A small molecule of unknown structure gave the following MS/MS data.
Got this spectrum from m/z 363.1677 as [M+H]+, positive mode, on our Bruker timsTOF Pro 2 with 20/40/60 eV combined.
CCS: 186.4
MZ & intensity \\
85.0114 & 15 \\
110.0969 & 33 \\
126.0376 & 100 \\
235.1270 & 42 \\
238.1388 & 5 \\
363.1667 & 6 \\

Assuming [M+H]+, what neutral mass results? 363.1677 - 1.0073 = 362.1604 Da.
Against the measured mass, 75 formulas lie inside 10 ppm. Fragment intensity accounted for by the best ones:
C18H26N4S2 +1.5 ppm, 100%
C15H27FN4OS2 -1.7 ppm, 100%
C10H22N10O3S +2.0 ppm, 100%
C17H22F4N2O2 -3.6 ppm, 100%
C14H26N4O5S -5.4 ppm, 100%
Rather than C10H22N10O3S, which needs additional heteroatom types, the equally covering C18H26N4S2 is selected (+1.5 ppm, RDBE 8).
Working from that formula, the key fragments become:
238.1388 C12H20N3S+, loss of C6H7NS
235.1270 C13H19N2S+, loss of C5H8N2S
126.0376 C6H8NS+, loss of C12H19N3S
110.0969 C7H12N+, loss of C11H15N3S2
Product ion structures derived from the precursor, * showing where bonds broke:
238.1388 *N1CCC2(CC1)CC2N(C)Cc1nccs1
235.1270 *C1CC12CCN(Cc1sc(C)nc1C)CC2
126.0376 *Cc1sc(C)nc1C
110.0969 *C1CC12CCN(*)CC2
Taken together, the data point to Cc1nc(C)c(CN2CCC3(CC2)CC3N(C)Cc2nccs2)s1 (C18H26N4S2).
